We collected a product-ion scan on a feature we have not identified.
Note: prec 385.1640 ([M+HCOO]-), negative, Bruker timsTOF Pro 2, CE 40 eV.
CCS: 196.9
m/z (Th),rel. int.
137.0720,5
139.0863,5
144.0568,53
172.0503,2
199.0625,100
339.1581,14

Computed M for [M+HCOO]-: 385.1640 - 44.9982 = 340.1658
Taking C17H20N6O2 from the 48 candidates at 10 ppm (+3.0 ppm error, RDBE 11).
Identify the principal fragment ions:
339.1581 C17H19N6O2-, loss of formic acid from the adduct (CH2O2)
199.0625 C10H7N4O-, loss of C8H14N2O3
144.0568 C8H6N3-, loss of C10H15N3O4
139.0863 C7H11N2O-, loss of C11H10N4O3
137.0720 C7H9N2O-, loss of C11H12N4O3
Interpreted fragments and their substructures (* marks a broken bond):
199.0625 *C(=O)NCc1ccnc(-n2cccn2)c1
144.0568 *c1ccnc(-n2cccn2)c1
139.0863 *N1CCC2(CNC(=O)C2)C1
137.0720 *N1CCC2(CNC(=O)C2)C1
The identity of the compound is O=C1CC2(CCN(C(=O)NCc3ccnc(-n4cccn4)c3)C2)CN1, formula C17H20N6O2.
